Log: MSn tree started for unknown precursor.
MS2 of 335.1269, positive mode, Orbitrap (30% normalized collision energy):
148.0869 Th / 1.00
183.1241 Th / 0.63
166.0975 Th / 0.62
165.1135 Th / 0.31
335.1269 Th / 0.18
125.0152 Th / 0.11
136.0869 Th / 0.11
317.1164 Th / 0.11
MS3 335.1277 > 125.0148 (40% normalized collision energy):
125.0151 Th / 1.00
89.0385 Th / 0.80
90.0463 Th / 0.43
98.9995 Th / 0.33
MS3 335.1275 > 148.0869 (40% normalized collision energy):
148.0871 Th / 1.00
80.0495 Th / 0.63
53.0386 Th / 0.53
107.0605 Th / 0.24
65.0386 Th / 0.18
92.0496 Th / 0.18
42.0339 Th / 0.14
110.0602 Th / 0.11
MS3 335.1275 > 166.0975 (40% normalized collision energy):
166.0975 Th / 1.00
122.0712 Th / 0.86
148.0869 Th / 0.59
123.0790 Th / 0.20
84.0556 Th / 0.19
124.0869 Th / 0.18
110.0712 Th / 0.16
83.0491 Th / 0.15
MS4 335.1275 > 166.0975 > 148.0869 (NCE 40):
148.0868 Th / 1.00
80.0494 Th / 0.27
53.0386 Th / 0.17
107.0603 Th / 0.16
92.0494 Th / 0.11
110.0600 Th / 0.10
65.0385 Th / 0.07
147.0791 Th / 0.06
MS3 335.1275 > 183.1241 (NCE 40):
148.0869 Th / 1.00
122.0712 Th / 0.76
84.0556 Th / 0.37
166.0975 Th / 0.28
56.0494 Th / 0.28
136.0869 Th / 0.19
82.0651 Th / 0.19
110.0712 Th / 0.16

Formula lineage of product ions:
C16H20ClN4O2+ -(C9H14N4O2)-> C7H6Cl+
C16H20ClN4O2+ -(C8H10ClNO2)-> C8H10N3+
C16H20ClN4O2+ -(C8H8ClNO)-> C8H12N3O+ -(H2O)-> C8H10N3+
C16H20ClN4O2+ -(C8H5ClO)-> C8H15N4O+
Q: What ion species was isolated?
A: [M+H]+
Q: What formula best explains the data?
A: C16H19ClN4O2
Q: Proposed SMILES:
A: O1C(CNC(=O)Cc2ccccc2Cl)CCC1c1n[nH]c(C)n1
